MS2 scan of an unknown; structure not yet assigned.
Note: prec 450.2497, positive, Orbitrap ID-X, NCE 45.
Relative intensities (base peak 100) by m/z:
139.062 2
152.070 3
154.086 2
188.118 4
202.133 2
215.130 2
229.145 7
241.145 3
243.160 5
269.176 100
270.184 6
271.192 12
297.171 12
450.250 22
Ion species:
[M+H]+
Neutral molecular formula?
C25H31N5O3
Which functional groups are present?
amide, methoxy, aniline nitrogen, benzene ring, pyridine, piperidine
Deduced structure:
CCc1nc2cc(N3CCCC(C(=O)Nc4ccc(OC)cc4OC)C3)cnc2nc1CC
Which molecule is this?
1-{2,3-DIETHYLPYRIDO[2,3-B]PYRAZIN-7-YL}-N-(2,4-DIMETHOXYPHENYL)PIPERIDINE-3-CARBOXAMIDE
